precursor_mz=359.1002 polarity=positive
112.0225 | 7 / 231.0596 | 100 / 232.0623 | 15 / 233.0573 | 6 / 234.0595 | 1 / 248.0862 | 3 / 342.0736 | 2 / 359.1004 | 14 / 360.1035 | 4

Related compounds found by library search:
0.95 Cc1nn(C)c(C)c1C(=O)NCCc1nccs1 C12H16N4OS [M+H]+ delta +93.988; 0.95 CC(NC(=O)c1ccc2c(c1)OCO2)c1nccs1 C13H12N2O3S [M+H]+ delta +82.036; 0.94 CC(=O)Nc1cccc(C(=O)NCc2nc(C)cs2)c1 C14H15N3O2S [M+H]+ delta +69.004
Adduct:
[M+H]+
Chemical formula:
C17H18N4OS2
Precursor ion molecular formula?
C17H19N4OS2+
Lost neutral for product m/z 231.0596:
C5H8N2S
Annotation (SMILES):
n1ccsc1C(C)NC(=O)c1cccc(NCc2nc(C)cs2)c1
Instrument:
Bruker timsTOF Pro 2
CE:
20 eV
CCS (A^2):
185.2
